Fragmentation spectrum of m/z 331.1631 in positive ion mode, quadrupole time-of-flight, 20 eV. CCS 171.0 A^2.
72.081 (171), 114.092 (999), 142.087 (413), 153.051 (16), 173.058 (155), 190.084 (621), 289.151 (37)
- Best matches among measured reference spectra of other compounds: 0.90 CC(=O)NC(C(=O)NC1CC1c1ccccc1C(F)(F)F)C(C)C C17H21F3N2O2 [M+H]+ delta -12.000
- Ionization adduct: [M+H]+
- neutral_monoisotopic_mass: 330.1555
- Candidate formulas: C17H25F2O2P (-0.6 ppm), C16H21F3N2O2 (+0.9 ppm), C9H21F3N8S (-1.1 ppm), C18H28ClFS (-7.9 ppm), C12H17F3N8 (+9.1 ppm); 46 CHNOPSFCl formulas within 10 ppm
- Proposed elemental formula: C16H21F3N2O2
- Key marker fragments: 72.081 = valine immonium
- Elucidated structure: CC(=O)NC(C(=O)NCCc1ccc(C(F)(F)F)cc1)C(C)C
